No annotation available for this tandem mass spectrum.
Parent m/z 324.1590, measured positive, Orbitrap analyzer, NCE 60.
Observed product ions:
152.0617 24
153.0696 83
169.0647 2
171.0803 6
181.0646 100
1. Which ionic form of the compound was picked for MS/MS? [M+H]+
2. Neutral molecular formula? C20H21NO3
3. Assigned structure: c1cc(C(=O)N2CCCC2C(=O)OCC)ccc1-c1ccccc1
